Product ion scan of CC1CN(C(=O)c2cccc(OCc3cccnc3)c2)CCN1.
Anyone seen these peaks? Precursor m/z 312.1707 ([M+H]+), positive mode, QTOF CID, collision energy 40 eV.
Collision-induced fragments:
    212.071/999 (C13H10NO2+)
    92.050/669 (C6H6N+)
    156.081/557 (C11H10N+)
    184.077/320 (C12H10NO+)
    129.070/88
    167.072/81 (C12H9N+)
    154.065/67 (C11H8N+)
    155.073/66 (C11H9N+)
    166.065/63 (C12H8N+)
    183.067/60 (C12H9NO+)
    120.020/53
    130.067/53 (C9H8N+)
    169.066/29 (C12H9O+)
    128.062/20
